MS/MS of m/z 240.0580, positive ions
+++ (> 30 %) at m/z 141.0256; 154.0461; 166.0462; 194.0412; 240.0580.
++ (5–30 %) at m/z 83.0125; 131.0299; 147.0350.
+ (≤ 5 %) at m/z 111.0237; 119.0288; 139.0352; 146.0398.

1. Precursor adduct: [M+H]+
2. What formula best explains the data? C10H7F2N3O2
3. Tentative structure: Cc1c(C(=O)O)nnn1-c1ccc(F)c(F)c1
4. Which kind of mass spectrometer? Orbitrap ID-X
5. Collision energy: NCE 20/30/60 merged
